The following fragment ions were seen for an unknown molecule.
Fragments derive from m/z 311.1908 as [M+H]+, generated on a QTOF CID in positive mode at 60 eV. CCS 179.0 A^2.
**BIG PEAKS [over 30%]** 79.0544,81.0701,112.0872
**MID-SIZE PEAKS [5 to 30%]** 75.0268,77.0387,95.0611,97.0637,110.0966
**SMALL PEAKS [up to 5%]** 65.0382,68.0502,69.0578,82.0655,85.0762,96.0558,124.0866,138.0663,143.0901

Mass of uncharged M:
310.1827
Parent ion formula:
C15H27N4OS+
Which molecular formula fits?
C15H26N4OS
Q: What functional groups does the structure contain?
amide; secondary amine; thioether; pyrazole
SMILES:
CCSC1CCCCC1NCC(=O)Nc1cc(C)nn1C
Name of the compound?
N-(1,3-dimethyl-1H-pyrazol-5-yl)-2-{[2-(ethylsulfanyl)cyclohexyl]amino}acetamide
